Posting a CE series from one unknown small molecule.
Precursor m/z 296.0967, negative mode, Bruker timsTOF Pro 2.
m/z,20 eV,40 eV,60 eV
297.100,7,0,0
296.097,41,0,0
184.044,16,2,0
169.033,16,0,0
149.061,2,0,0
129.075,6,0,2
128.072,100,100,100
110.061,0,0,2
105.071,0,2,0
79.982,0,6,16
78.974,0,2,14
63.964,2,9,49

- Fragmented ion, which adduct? [M-H]-
- MS2 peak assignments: 184.044 C8H10NO2S-, 169.033 C8H9O2S-, 128.072 C6H10NO2-, 79.982 H2NO2S-, 78.974 HNO2S-, 63.964 O2S-
- Give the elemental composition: C14H19NO4S
- Resolved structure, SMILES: C1CCCC1(NS(=O)(=O)Cc1ccccc1C)C(=O)O
